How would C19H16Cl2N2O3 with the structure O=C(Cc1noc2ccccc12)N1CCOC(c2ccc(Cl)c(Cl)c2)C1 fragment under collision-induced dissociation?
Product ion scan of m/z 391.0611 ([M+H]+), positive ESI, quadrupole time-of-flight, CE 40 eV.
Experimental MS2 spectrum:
s, 30-100% at m/z 132.0449; 160.0415; 164.0267; 179.0503; 214.0194; 232.0301.
m, 5-30% at m/z 159.0563; 162.0235.
